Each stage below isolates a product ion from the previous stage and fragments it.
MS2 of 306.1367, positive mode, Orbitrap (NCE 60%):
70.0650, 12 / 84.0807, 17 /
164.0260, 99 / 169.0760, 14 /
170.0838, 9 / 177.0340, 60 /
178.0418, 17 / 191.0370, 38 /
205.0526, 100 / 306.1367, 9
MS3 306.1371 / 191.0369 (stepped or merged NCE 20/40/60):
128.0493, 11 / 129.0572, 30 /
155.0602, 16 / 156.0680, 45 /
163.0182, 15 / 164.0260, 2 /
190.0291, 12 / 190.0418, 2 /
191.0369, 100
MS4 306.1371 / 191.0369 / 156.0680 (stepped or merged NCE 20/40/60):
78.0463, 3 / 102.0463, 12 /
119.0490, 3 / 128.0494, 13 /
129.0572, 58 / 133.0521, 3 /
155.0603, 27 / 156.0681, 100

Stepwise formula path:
C16H21ClN3O+, minus C6H13NO gives C10H8ClN2+, minus Cl gives C10H8N2+
ADDUCT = [M+H]+
FORMULA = C16H20ClN3O
SMILES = OCCCN1CCN(c2ccnc3cc(Cl)ccc23)CC1
NAME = 3-[4-(7-chloro-4-quinolinyl)-1-piperazinyl]-1-propanol
